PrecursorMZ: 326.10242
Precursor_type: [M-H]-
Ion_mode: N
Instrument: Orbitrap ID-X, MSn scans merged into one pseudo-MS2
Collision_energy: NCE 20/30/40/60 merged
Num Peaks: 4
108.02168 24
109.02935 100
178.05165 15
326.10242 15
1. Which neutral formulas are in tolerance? C11H20ClF2N5S (+0.3 ppm), C18H17NO5 (-3.0 ppm), C14H13F4N5 (-3.1 ppm), C22H17NS (+4.7 ppm); 26 CHNOPSFCl formulas within 5 ppm
2. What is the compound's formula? C18H17NO5
3. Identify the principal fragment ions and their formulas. 178.05165 C9H8NO3-, 109.02935 C6H5O2-, 108.02168 C6H4O2-
4. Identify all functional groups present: amide, benzene ring
5. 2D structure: O=C(NCC1COc2ccccc2O1)C1COc2ccccc2O1
